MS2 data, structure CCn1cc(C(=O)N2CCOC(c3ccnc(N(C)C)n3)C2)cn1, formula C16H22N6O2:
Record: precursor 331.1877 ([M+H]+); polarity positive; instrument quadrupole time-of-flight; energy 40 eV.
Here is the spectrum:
Minor: 138.1038 [C7H12N3+]. Intermediate: 138.0672 [C6H8N3O+]. Dominant: 95.0244 [C4H3N2O+] 123.0558 [C6H7N2O+] 166.0981 [C8H12N3O+].
Collision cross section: 183.6
